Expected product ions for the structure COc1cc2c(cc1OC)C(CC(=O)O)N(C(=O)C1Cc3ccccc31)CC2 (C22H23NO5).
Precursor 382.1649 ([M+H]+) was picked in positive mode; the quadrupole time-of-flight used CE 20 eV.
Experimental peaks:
ProductMz: 103.054,131.049,160.075,190.087,192.103,208.133,216.102,219.102,232.097,234.113,236.092,250.108,252.121,294.147,322.144,336.159,338.175,354.170,364.154,382.166
RelativeIntensity: 8,7,5,23,17,8,13,6,10,77,8,77,14,4,100,10,11,6,43,40
CCS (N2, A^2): 193.8
